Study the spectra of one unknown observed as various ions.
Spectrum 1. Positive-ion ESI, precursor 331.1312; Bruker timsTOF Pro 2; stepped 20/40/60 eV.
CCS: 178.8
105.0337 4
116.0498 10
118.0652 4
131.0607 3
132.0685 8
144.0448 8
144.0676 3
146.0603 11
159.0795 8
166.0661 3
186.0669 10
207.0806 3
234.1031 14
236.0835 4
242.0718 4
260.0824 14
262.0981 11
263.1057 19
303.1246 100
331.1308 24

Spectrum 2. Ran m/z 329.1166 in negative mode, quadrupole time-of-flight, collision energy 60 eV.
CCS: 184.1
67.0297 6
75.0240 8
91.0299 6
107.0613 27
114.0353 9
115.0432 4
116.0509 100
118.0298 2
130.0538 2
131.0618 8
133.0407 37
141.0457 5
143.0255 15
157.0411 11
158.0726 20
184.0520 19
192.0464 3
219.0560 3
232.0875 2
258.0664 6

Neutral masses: 330.1239 from 331.1312 as [M+H]+; 330.1239 from 329.1166 as [M-H]-.
Top-ranked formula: C18H14N6O. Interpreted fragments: from the [M-H]- precursor, 184.0520 C10H6N3O-; 158.0726 C9H8N3-; 157.0411 C9H5N2O-; 75.0240 C6H3-; 67.0297 C3H3N2-. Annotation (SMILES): O=C(Nc1cccc(-n2ccnc2)c1)c1cccc(-n2ccnn2)c1.
